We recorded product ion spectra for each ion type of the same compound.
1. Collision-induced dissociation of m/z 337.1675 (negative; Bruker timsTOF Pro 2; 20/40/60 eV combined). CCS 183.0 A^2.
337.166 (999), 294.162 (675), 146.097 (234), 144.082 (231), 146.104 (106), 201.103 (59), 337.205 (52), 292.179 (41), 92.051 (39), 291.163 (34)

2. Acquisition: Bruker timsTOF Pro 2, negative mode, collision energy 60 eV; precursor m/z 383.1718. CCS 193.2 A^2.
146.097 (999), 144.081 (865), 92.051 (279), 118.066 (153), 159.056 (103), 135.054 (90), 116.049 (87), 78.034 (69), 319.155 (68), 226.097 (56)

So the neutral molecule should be 338.1748 from 337.1675 as [M-H]-; 338.1736 from 383.1718 as [M+HCOO]-.
1. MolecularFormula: C19H22N4O2
2. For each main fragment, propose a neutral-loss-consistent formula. from the [M-H]- precursor, 294.162 C18H20N3O-; 201.103 C12H13N2O-; 146.097 C10H12N-; 144.082 C10H10N-; 92.051 C6H6N-
3. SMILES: NC(=O)Nc1cccc(C(=O)N2CCC(Cc3cccnc3)CC2)c1
4. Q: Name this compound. (3-{4-[(pyridin-3-yl)methyl]piperidine-1-carbonyl}phenyl)urea
